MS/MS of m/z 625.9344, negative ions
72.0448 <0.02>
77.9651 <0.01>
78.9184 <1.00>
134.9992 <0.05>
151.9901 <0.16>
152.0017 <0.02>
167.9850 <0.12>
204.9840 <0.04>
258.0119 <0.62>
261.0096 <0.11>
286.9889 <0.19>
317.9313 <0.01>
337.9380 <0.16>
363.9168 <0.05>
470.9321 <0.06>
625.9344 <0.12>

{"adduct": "[M-H]-", "formula": "C24H17BrCl2FN3O5S", "fragments": "134.9992 C3H5NO3S-, 78.9184 Br-", "groups": "amide, nitrile, sulfonamide, benzene ring, aryl fluoride, aryl chloride, aryl bromide", "name": "Elsulfavirine", "smiles": "CCC(=O)NS(=O)(=O)c1ccc(NC(=O)Cc2ccc(Br)c(Oc3cc(Cl)cc(C#N)c3)c2F)c(Cl)c1", "instrument": "Orbitrap ID-X", "collision_energy": "NCE 20/30/60 merged"}
